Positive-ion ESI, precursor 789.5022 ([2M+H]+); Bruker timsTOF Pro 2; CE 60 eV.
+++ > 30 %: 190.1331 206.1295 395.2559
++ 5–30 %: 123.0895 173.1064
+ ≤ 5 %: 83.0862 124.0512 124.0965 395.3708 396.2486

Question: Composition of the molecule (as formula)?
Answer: C22H30N6O
Question: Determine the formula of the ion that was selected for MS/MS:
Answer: C44H61N12O2+
Question: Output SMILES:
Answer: Cn1cc(NC(=O)N2C3C=C(c4ccnn4C)CC2CC3)c(C2CCCCC2)n1
